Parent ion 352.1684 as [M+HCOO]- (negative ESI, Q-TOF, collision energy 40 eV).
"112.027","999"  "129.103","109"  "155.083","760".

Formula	C16H22FN3O2
Fragments	155.083 C7H11N2O2-; 129.103 C6H13N2O-; 112.027 C4H4N2O2-
Groups	amide, urea, benzene ring, aryl fluoride
Smiles	CNC(=O)C(NC(=O)NC1CC1c1ccc(F)cc1)C(C)C
